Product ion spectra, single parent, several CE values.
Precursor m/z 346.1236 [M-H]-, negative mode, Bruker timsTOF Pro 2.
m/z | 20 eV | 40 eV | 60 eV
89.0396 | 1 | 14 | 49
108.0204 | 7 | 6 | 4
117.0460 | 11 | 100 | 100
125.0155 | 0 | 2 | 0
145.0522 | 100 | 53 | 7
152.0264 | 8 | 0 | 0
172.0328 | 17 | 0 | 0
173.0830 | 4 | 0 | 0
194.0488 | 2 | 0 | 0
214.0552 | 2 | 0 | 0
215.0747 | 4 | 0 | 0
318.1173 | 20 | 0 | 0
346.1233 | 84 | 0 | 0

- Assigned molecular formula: C15H15F2N7O
- Which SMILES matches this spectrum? CC(C(=O)Nc1cnn(CC(F)F)c1)n1nnc(-c2ccccc2)n1
- Name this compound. N-[1-(2,2-difluoroethyl)-1H-pyrazol-4-yl]-2-(5-phenyl-2H-1,2,3,4-tetrazol-2-yl)propanamide
